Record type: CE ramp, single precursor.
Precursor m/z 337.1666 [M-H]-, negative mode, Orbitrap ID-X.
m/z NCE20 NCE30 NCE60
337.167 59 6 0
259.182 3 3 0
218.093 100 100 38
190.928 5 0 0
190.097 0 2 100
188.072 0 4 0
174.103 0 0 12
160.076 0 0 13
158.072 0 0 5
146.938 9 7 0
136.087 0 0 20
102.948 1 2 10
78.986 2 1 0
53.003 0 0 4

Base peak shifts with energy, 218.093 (C11H12N3O2-) first, then 190.097 (C10H12N3O-) at the top of the ramp.
Formula: C19H22N4O2
Smiles: Cc1ccc(N2CC(C(=O)Nc3c4c(nn3C)CCC4)CC2=O)cc1
